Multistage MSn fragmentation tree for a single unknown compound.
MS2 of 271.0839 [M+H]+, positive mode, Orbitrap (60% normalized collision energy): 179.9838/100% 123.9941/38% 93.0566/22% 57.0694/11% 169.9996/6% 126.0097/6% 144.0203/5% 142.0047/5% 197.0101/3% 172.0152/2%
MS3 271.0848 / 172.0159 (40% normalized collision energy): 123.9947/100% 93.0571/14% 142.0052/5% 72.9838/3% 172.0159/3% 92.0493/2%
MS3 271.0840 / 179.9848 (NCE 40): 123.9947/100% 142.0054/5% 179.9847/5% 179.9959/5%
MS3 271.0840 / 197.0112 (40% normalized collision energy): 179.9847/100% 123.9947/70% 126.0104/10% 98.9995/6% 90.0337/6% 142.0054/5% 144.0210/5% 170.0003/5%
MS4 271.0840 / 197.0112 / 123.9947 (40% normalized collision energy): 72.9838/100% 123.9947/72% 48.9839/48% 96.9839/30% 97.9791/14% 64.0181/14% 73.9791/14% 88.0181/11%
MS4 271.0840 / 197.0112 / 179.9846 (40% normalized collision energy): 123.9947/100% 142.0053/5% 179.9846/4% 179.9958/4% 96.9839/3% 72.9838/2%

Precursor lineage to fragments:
C12H16ClN2O3+, minus C5H9NO gives C7H7ClNO2+
C12H16ClN2O3+, minus C4H13NO gives C8H3ClNO2+
C12H16ClN2O3+, minus C4H10O gives C8H6ClN2O2+, minus C2H3NO2 gives C6H3ClN+
C12H16ClN2O3+, minus C4H10O gives C8H6ClN2O2+, minus H3N gives C8H3ClNO2+
formula	C12H15ClN2O3
name	5-[(tert-butylcarbamoyl)amino]-2-chlorobenzoic acid
smiles	CC(C)(C)NC(=O)Nc1ccc(Cl)c(C(=O)O)c1
